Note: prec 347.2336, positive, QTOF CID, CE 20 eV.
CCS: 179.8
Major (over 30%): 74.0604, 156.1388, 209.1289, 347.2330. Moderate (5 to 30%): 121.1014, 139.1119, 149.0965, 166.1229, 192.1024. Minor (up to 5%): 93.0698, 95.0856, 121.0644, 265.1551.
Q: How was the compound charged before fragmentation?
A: [M+H]+
Q: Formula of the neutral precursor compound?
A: C20H30N2O3
Q: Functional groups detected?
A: methoxy, urea, benzene ring
Q: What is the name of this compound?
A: 1-[1-(3-methoxyphenyl)propan-2-yl]-3-{6-oxaspiro[4.5]decan-9-yl}urea
Q: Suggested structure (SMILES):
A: O=C(NC(C)Cc1cccc(OC)c1)NC1CCOC2(CCCC2)C1
